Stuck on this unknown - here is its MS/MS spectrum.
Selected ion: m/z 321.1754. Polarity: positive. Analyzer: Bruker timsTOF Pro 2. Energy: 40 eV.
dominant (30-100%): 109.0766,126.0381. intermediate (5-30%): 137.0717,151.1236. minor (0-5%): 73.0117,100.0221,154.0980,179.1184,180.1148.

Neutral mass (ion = [M+H]+): 321.1754 - 1.0073 = 320.1681 Da.
formula_candidates=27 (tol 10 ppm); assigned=C16H24N4OS; error=+3.3 ppm; rdbe=7
Subformula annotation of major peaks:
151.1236 C9H15N2+, loss of C7H10N2OS
137.0717 C7H9N2O+, loss of C9H16N2S
126.0381 C6H8NS+, loss of C10H17N3O
109.0766 C6H9N2+, loss of C10H16N2OS
Formula C16H24N4OS - structure Cc1csc(C(C)NC(=O)Cc2c(C)nn(C(C)C)c2C)n1.
